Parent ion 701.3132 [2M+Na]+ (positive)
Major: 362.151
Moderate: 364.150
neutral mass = 339.1617
formula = C16H25N3O3S
instrument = Bruker timsTOF Pro 2
collision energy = 60 eV
ccs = 266.2
